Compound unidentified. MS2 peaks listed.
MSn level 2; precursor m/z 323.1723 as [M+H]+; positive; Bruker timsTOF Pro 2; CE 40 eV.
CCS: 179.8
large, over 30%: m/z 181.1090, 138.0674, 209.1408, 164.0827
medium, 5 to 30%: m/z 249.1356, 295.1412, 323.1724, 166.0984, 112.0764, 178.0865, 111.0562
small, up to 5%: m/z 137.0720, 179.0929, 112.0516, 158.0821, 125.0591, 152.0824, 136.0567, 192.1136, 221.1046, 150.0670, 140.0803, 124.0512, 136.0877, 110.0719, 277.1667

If [M+H]+ is correct, the neutral compound is 323.1723 - 1.0073 = 322.1650 Da.
My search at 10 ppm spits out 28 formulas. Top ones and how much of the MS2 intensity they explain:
C18H21F3N2 -2.0 ppm, 93%
C15H22N4O4 +2.9 ppm, 99%
C13H19FN8O -4.8 ppm, 94%
C15H22F4N2O -5.6 ppm, 93%
C14H25F2N2O2P +8.9 ppm, 91%
Formula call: C15H22N4O4 | +2.9 ppm | RDBE 7
Going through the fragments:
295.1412 C13H19N4O4+, loss of ethylene (C2H4)
249.1356 C12H17N4O2+, loss of C3H6O2 (methyl acetate or propionic acid)
209.1408 C10H17N4O+, loss of C5H6O3
181.1090 C8H13N4O+, loss of C7H10O3
166.0984 C8H12N3O+, loss of C7H11NO3
164.0827 C8H10N3O+, loss of C7H13NO3
138.0674 C6H8N3O+, loss of C9H15NO3
Fragment-to-structure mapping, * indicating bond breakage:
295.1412 *Oc1cc(N2CCN(C3(C(=O)O)CCOC3)CC2)ncn1
249.1356 *Oc1cc(N2CCN(C3(*)CCOC3)CC2)ncn1
209.1408 *N1CCN(c2cc(OCC)ncn2)CC1
181.1090 *Oc1cc(N2CCN(*)CC2)ncn1
Identification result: 3-[4-(6-ethoxypyrimidin-4-yl)piperazin-1-yl]oxolane-3-carboxylic acid (C15H22N4O4) with SMILES CCOc1cc(N2CCN(C3(C(=O)O)CCOC3)CC2)ncn1.
